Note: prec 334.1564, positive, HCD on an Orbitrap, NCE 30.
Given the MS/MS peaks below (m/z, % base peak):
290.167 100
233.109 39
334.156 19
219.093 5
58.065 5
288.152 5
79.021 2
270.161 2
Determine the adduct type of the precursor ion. [M+H]+
Can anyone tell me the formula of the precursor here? C17H21FN3O3+
Annotated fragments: 290.167 C16H21FN3O+; 288.152 C16H19FN3O+; 233.109 C13H14FN2O+; 219.093 C12H12FN2O+; 58.065 C3H8N+
Note: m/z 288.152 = C16H19FN3O+
Neutral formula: C17H20FN3O3
How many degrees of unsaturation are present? 9
Assigned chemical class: Quinoline carboxylic acids
Library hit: Pefloxacin
SMILES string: CCn1cc(C(=O)O)c(=O)c2cc(F)c(N3CCN(C)CC3)cc21
